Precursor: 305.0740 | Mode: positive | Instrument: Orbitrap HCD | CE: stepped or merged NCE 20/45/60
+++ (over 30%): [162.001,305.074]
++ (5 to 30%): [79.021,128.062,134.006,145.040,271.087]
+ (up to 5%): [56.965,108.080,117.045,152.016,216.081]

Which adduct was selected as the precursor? [M+H]+
Neutral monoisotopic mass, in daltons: 304.0670
Molecular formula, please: C18H12N2OS
Write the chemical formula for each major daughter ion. 162.001 C8H4NOS+, 145.040 C8H5N2O+, 128.062 C10H8+
Best-matching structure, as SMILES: O=c1c2ccccc2nc(S)n1-c1cccc2ccccc12
